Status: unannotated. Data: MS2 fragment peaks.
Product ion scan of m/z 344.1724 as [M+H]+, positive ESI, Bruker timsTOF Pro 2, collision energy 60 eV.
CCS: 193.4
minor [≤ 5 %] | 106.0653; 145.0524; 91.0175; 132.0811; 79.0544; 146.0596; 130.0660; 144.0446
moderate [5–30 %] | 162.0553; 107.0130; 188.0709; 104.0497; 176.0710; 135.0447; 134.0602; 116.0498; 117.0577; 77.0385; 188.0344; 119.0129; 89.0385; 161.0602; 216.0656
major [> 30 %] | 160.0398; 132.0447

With [M+H]+ as the ion type, we get M = 344.1724 - 1.0073 = 343.1651.
Within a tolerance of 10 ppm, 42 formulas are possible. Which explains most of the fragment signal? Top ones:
C17H21N5O3 +2.0 ppm, 100%
C12H22ClN9O +4.5 ppm, 99%
C11H22N9O2P +5.0 ppm, 100%
Tie-break: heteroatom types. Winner C17H21N5O3 (+2.0 ppm, RDBE 10); runner-up C11H22N9O2P needs more element kinds.
Observed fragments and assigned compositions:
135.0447 C8H7O2+, loss of C9H15N5O
119.0129 C7H3O2+, loss of C10H19N5O
107.0130 C6H3O2+, loss of C11H19N5O
91.0175 C6H3O+, loss of C11H19N5O2
89.0385 C7H5+, loss of C10H17N5O3
79.0544 C6H7+, loss of C11H15N5O3
77.0385 C6H5+, loss of C11H17N5O3; phenyl
Substructure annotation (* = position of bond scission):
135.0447 *c1ccc2c(c1)OCCO2
Thus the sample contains N-(2-amino-2-cyclopropylethyl)-1-(2,3-dihydro-1,4-benzodioxin-6-yl)-5-methyl-1H-1,2,3-triazole-4-carboxamide (C17H21N5O3), drawn as Cc1c(C(=O)NCC(N)C2CC2)nnn1-c1ccc2c(c1)OCCO2.
